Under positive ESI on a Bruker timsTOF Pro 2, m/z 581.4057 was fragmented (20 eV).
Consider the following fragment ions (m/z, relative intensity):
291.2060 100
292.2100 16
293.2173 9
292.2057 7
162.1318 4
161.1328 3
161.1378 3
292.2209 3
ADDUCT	[2M+H]+
NEUTRAL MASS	290.1994
FORMULA	C17H26N2O2
FRAGMENTS	291.2060 C17H27N2O2+; 161.1328 C12H17+
SMILES	CC(NC(=O)C1COCCN1)c1ccc(C(C)(C)C)cc1
